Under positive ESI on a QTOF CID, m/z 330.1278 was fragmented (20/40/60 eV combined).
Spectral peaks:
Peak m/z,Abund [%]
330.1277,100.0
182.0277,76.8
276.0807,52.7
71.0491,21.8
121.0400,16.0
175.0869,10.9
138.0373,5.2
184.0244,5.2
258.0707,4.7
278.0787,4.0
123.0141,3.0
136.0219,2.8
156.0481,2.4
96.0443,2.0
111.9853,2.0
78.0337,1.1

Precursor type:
[M+H]+
What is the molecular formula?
C17H19N3O2S
Structure, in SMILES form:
C1CC1CN(C(=O)c1csc(C2CCCO2)n1)c1cccnc1
